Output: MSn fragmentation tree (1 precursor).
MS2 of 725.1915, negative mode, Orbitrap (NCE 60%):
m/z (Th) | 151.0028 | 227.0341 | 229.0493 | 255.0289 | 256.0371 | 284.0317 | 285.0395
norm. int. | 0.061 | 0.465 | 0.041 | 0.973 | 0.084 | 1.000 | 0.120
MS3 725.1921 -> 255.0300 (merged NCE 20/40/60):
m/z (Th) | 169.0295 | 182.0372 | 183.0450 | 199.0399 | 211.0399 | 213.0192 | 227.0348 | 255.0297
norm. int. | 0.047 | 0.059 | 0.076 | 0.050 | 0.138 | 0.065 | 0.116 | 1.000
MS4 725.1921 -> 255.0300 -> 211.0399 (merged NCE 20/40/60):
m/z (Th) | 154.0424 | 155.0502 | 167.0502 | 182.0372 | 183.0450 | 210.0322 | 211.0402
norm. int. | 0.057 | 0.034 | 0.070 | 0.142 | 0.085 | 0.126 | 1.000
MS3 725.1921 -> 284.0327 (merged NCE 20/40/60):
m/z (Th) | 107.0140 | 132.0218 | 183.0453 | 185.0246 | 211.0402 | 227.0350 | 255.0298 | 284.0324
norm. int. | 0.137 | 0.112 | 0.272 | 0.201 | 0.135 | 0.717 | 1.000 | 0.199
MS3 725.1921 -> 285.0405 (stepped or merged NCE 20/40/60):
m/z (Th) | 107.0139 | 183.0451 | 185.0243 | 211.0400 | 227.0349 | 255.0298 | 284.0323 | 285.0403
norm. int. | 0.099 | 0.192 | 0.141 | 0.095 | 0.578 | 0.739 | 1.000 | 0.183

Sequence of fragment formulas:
C32H37O19- -(C18H30O14)-> C14H7O5- -(CO2)-> C13H7O3-
C32H37O19- -(C17H29O13)-> C15H8O6-
C32H37O19- -(C17H28O13)-> C15H9O6-
1. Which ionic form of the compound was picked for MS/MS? [M-H]-
2. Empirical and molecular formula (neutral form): C32H38O19
3. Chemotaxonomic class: Flavonoids
4. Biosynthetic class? Shikimates and Phenylpropanoids > Flavonoids > Flavonols
5. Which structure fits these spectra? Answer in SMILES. CC1OC(OCC2OC(Oc3c(-c4ccc(O)cc4)oc4cc(O)cc(O)c4c3=O)C(OC3OCC(O)C(O)C3O)C(O)C2O)C(O)C(O)C1O
6. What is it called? Camelliaside B
7. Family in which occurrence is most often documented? Fabaceae
